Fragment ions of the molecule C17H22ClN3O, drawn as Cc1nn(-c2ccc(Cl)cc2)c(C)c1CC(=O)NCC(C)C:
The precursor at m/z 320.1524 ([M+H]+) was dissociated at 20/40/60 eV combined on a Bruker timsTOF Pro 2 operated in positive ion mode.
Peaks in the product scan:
- Mz 320.1531 Int 1000
- Mz 219.0688 Int 802
- Mz 143.0732 Int 191
- Mz 178.0420 Int 156
- Mz 152.0263 Int 92
- Mz 115.0544 Int 71
- Mz 183.0919 Int 67
- Mz 247.0635 Int 58
- Mz 110.9998 Int 49
- Mz 177.0298 Int 48
- Mz 184.0993 Int 47
CCS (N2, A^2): 185.1
